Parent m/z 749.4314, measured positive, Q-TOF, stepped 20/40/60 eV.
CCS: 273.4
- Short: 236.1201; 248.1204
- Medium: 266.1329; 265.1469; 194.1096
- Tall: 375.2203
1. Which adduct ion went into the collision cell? [2M+H]+
2. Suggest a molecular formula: C20H27FN4O2
3. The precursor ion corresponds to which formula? C40H55F2N8O4+
4. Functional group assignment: amide; pyridine; piperazine; aryl fluoride
5. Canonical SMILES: O=C(C1CN(C(=O)C2CCCCC2)C1)N1CCN(c2ccc(F)cn2)CC1
